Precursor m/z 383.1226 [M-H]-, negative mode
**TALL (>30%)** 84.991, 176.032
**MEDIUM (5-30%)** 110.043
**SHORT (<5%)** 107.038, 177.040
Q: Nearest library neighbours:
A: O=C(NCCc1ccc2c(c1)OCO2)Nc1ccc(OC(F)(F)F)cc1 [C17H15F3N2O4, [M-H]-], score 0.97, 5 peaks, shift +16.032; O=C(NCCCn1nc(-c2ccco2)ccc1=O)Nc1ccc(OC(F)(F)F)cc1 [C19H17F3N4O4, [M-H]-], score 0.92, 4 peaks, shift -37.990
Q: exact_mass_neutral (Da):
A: 384.1297
Q: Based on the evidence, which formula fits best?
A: C18H19F3N2O4
Q: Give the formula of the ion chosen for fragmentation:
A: C18H18F3N2O4-
Q: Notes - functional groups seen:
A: methoxy; urea; benzene ring; trifluoromethyl
Q: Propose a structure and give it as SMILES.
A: COc1ccc(CCNC(=O)Nc2ccc(OC(F)(F)F)cc2)cc1OC
Q: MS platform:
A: Bruker timsTOF Pro 2
Q: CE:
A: 40 eV
Q: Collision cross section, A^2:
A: 187.3
